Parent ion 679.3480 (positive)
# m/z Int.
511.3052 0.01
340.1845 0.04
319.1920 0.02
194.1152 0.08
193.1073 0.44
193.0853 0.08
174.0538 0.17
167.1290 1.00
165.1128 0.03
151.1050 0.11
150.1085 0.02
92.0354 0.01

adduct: [2M+H]+
formula: C18H21N5O2
fragments: 193.1073 C9H13N4O+; 174.0538 C10H8NO2+; 167.1290 C8H15N4+
smiles: COc1ccc2[nH]c(C(=O)N3CCC(c4nncn4C)CC3)cc2c1
name: 5-methoxy-2-[4-(4-methyl-4H-1,2,4-triazol-3-yl)piperidine-1-carbonyl]-1H-indole
instrument: Bruker timsTOF Pro 2
collision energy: 60 eV
ccs: 246.3
